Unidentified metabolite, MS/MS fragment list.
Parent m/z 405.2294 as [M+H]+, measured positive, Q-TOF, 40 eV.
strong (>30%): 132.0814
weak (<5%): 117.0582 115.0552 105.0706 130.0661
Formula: C24H28N4O2
Smiles: O=C(CN1CCc2ccccc21)N1CCN(C(=O)CN2CCc3ccccc32)CC1
